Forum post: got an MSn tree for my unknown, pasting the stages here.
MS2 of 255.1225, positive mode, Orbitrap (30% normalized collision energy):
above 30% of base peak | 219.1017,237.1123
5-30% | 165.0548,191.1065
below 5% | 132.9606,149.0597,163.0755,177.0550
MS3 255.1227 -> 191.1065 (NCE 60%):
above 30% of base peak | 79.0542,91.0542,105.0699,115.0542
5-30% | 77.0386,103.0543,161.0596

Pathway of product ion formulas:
C13H19O5+ -(CH4O3)-> C12H15O2+
Ion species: [M+H]+
Assigned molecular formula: C13H18O5
Into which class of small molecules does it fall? Organooxygen compounds / Carbonyl compounds
Enter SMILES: CCCC(=O)c1c(OC)cc(O)c(CCO)c1O
Name: Phomalone
Documented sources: Leptosphaeria etheridgei
